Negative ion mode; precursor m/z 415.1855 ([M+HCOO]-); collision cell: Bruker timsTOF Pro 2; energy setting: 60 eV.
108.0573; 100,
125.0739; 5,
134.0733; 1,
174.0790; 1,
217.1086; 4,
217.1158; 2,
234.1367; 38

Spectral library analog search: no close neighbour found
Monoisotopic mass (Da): 370.1866
What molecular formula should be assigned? C17H22N8O2
Main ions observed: 234.1367 C11H16N5O-, 217.1086 C11H13N4O-, 125.0739 C6H9N2O-, 108.0573 C5H6N3-
Enter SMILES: CNc1cnc(C(=O)NC2CCCC2NC(=O)c2cnc(NC)cn2)cn1
